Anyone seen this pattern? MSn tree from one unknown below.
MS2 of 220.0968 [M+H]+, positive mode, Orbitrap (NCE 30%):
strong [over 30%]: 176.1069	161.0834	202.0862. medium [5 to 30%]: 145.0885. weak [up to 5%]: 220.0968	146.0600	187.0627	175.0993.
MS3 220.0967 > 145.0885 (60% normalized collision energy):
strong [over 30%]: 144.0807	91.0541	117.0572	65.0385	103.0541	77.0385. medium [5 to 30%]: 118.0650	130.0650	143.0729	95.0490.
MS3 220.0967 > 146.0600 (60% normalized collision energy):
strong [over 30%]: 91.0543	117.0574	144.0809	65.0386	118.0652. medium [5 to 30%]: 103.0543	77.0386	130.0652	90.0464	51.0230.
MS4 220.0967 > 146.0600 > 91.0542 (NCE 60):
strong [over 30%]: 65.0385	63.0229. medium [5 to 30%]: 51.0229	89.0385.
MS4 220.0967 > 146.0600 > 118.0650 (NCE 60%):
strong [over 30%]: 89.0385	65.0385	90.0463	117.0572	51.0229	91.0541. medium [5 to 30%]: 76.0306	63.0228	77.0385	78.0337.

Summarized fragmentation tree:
C12H14NO3+ -(C2H3O3)-> C10H11N+
C12H14NO3+ -(C3H6O2)-> C9H8NO+ -(C2HNO)-> C7H7+
C12H14NO3+ -(C3H6O2)-> C9H8NO+ -(CO)-> C8H8N+
formula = C12H13NO3
smiles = COc1ccc2c(c1)c(C(=O)O)c(C)n2C
